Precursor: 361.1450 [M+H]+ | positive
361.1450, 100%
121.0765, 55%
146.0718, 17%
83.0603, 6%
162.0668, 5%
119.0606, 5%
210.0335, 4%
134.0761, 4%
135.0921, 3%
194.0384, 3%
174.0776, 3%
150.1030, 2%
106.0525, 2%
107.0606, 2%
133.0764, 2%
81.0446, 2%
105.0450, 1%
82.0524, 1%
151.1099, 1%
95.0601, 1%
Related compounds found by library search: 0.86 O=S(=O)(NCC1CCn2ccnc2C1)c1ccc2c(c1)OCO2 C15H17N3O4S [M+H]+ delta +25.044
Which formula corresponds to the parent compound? C16H20N6O2S
Molecular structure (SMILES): Cc1nn(C)c2ncc(S(=O)(=O)NCC3CCn4ccnc4C3)cc12
Instrument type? Bruker timsTOF Pro 2
Collision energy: 20/40/60 eV combined
CCS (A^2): 186.6
